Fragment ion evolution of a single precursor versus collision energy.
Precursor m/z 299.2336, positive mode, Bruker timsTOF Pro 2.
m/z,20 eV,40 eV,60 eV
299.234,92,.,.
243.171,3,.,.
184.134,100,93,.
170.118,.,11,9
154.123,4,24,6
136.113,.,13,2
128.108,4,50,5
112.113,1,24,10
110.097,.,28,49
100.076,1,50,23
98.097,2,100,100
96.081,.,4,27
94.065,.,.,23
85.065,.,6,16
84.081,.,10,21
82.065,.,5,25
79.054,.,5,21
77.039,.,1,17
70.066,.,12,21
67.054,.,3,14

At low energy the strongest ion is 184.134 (C10H18NO2+), but at high energy 98.097 (C6H12N+) outgrows it.
Q: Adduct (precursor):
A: [M+H]+
Q: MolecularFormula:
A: C16H30N2O3
Q: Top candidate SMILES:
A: CN1C2(CCC2)COCC1(CO)CNC1COC(C)(C)C1
